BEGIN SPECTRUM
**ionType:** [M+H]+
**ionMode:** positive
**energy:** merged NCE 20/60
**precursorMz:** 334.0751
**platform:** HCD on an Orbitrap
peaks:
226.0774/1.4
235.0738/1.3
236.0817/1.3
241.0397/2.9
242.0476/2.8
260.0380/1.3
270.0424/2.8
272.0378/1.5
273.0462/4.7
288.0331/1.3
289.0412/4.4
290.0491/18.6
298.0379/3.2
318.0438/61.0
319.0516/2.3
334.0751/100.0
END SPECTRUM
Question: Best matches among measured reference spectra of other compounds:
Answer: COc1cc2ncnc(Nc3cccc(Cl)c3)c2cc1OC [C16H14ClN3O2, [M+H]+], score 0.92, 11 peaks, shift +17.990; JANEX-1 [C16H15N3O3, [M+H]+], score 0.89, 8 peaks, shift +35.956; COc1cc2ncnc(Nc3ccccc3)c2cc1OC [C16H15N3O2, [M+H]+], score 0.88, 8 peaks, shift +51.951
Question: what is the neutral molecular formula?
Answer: C16H13ClFN3O2
Question: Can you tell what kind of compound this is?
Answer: Organoheterocyclic compounds > Diazanaphthalenes > Benzodiazines
Question: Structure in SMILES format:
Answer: COc1cc2ncnc(Nc3ccc(Cl)cc3F)c2cc1OC
